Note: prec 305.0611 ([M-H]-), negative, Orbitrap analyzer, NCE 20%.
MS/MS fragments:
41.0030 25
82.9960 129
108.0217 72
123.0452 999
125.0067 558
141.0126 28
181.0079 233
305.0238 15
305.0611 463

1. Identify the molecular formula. C14H14N2O4S
2. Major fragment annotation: 181.0079 C7H5N2O2S-; 123.0452 C7H7O2-; 108.0217 C6H4O2-; 82.9960 C4H3S-
3. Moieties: amide; methoxy; benzene ring; thiophene
4. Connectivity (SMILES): COc1ccccc1OCC(=O)NNC(=O)c1cccs1
